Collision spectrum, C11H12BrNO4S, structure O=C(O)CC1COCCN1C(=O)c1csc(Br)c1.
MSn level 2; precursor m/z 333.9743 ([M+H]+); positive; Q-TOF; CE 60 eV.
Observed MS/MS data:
81.9877/0.65 [C4H2S+] 86.0608/0.04 [C4H8NO+] 160.9061/0.23 [C4H2BrS+] 188.9002/1.00 [C5H2BrOS+]
CCS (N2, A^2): 162.4
